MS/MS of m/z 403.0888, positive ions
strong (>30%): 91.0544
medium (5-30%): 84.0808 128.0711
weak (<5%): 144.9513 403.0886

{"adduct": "[M+H]+", "neutral_mass": "402.0805", "candidate_formulas": "C10H15Cl2F3N10 (+1.2 ppm), C20H19ClN2O3S (+2.6 ppm), C22H14N2O6 (-9.1 ppm); 232 CHNOPSFCl formulas within 10 ppm", "formula": "C20H19ClN2O3S", "precursor_ion": "C20H20ClN2O3S+", "fragments": "128.0711 C6H10NO2+, 91.0544 C7H7+, 84.0808 C5H10N+", "diagnostic_ions": "91.0544 = benzyl/tropylium; 84.0808 = tetrahydropyridinium (piperidine type)", "smiles": "O=C(c1cc(-c2ccc(Cl)s2)on1)N1CCC(OCc2ccccc2)CC1", "instrument": "Bruker timsTOF Pro 2", "collision_energy": "20/40/60 eV combined", "ccs": "198.8"}
